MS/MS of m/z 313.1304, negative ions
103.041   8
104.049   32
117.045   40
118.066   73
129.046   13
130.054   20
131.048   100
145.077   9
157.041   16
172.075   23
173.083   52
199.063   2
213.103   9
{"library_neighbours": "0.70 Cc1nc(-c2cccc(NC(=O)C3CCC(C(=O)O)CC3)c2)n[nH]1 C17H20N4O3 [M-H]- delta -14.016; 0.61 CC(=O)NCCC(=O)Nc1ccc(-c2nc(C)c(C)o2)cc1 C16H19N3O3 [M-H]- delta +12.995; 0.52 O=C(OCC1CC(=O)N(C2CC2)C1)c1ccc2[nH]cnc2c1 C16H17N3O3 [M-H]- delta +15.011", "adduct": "[M-H]-", "neutral_mass": "314.1379", "formula": "C16H18N4O3", "fragments": "173.083 C9H9N4-, 172.075 C11H10NO-, 131.048 C9H7O-, 118.066 C8H8N-, 104.049 C7H6N-", "smiles": "Cc1n[nH]c(-c2ccc(NC(=O)C3CCC(C(=O)O)C3)cc2)n1", "name": "rac-(1R,3S)-3-{[4-(3-methyl-1H-1,2,4-triazol-5-yl)phenyl]carbamoyl}cyclopentane-1-carboxylic acid", "instrument": "Bruker timsTOF Pro 2", "collision_energy": "60 eV", "ccs": "193.8"}
